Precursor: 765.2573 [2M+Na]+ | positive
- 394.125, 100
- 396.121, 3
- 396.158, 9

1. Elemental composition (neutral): C16H25N3O3S2
2. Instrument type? Bruker timsTOF Pro 2
3. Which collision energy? 60 eV
4. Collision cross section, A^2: 260.2
